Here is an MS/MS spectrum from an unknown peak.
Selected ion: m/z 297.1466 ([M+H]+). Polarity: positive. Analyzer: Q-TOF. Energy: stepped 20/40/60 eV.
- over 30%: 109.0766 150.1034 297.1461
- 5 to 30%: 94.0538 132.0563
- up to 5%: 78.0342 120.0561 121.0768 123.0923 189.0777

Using [M+H]+, the arithmetic 297.1466 - 1.0073 gives 296.1393 Da for M.
How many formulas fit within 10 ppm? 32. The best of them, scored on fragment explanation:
C12H17FN6O2 -1.3 ppm, 100%
C15H16N6O +2.6 ppm, 100%
C13H21N4O2P -3.0 ppm, 100%
C14H21ClN4O -3.6 ppm, 99%
C12H20N6OS -8.8 ppm, 100%
Equal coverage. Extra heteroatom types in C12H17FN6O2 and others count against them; C15H16N6O stands (+2.6 ppm, RDBE 11).
How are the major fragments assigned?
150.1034 C8H12N3+, loss of C7H5N3O
132.0563 C7H6N3+, loss of C8H11N3O
123.0923 C7H11N2+, loss of C8H6N4O
121.0768 C7H9N2+, loss of C8H8N4O
109.0766 C6H9N2+, loss of C9H8N4O
94.0538 C5H6N2+, loss of C10H11N4O
In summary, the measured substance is C1c2ncn(C)c2CCN1Cc1nc(-c2cccnc2)no1, of composition C15H16N6O.
